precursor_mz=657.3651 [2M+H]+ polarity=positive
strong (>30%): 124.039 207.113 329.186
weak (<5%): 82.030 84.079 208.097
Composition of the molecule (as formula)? C19H24N2O3
Elemental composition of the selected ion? C38H49N4O6+
Fragment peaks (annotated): 329.186 C19H25N2O3+, 207.113 C11H15N2O2+, 124.039 C6H6NO2+, 82.030 C4H4NO+
Total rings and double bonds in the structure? 9
Assigned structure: Cc1ccc(C)c(OC2CCN(C(=O)c3c(C)noc3C)CC2)c1
MS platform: Bruker timsTOF Pro 2
Energy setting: 20/40/60 eV combined
CCS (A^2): 277.4
